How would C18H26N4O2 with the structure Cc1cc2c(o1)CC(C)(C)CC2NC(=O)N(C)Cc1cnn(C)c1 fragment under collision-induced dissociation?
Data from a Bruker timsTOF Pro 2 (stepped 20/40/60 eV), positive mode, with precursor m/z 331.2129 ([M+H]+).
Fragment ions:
95.060  100 (C5H7N2+) / 148.076  3 (C9H10NO+) / 162.128  13 (C11H16N+) / 163.112  15 (C11H15O+) / 206.118  4 (C12H16NO2+) / 274.192  14 / 331.212  3 (C18H27N4O2+)
